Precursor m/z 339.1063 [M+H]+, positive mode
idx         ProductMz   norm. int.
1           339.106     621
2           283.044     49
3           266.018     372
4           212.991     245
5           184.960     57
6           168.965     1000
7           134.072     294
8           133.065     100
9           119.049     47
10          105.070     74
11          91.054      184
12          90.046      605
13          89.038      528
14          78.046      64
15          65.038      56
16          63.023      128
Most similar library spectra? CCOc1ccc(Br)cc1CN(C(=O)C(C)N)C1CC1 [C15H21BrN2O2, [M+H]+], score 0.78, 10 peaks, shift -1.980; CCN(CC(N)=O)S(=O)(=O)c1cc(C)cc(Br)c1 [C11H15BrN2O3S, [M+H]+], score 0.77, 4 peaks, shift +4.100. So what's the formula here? C16H23BrN2O. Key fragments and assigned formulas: 266.018 C12H13BrNO+; 212.991 C9H10BrO+; 168.965 C7H6Br+; 134.072 C9H10O+; 91.054 C7H7+; 90.046 C7H6+; 89.038 C7H5+; 63.023 C5H3+. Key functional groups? secondary amine, tertiary amine, benzene ring, piperidine, aryl bromide. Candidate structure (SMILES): CCOc1ccc(Br)cc1CNC1CN2CCC1CC2. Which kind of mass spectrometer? Orbitrap ID-X, MSn scans merged into one pseudo-MS2. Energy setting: NCE 20/40/45/60 merged.
